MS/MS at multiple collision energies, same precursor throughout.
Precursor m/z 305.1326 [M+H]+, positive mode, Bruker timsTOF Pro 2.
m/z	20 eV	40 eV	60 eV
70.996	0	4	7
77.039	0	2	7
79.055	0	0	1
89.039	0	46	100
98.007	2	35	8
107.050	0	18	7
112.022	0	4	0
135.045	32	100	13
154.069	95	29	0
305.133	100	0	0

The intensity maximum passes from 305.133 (C16H21N2O2S+) at low energy to 89.039 (C7H5+) at high energy.
Major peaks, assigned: 154.069 C8H12NS+; 135.045 C8H7O2+; 107.050 C7H7O+; 98.007 C4H4NS+; 89.039 C7H5+. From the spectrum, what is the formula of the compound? C16H20N2O2S. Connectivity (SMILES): CC(C)(C)c1nc(CNC(=O)c2cccc(CO)c2)cs1.
